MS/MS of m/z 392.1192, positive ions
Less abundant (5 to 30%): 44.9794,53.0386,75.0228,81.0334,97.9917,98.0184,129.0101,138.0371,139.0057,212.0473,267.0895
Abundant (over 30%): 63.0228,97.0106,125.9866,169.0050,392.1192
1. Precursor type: [M+H]+
2. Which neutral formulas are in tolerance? C25H14FN3O (-0.4 ppm), C19H22ClN3O2S (-0.5 ppm), C27H18ClN (-2.2 ppm); 68 CHNOPSFCl formulas within 5 ppm
3. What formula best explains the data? C19H22ClN3O2S
4. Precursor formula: C19H23ClN3O2S+
5. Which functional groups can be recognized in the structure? amide; methoxy; tertiary amine; benzene ring; piperazine; thiazole; aryl chloride
6. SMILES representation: COc1ccc(Cl)cc1C(=O)N1CCN(Cc2nc(C3CC3)cs2)CC1
7. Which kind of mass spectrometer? Orbitrap ID-X, MSn scans merged into one pseudo-MS2
8. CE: merged NCE 20/30/40/60
